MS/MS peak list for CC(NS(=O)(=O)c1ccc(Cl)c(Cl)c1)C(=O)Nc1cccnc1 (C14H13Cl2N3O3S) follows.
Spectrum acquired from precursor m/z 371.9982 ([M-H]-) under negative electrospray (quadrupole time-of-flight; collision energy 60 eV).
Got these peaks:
* 77.9656: 10% [NO2S-]
* 93.0458: 100% [C5H5N2-]
* 123.9958: 8%
* 124.9798: 5%
* 144.9621: 16% [C6H3Cl2-]
* 159.9727: 49%
* 160.9574: 6%
* 223.9347: 37% [C6H4Cl2NO2S-]
Ion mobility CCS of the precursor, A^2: 179.7
